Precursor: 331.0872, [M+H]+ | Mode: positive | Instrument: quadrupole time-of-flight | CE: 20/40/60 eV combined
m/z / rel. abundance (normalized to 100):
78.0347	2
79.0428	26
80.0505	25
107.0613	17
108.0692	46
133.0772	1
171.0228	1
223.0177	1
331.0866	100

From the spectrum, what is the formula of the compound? C15H14N4O3S
Deduced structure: CN(c1ccccn1)S(=O)(=O)c1cnc2onc(C3CC3)c2c1
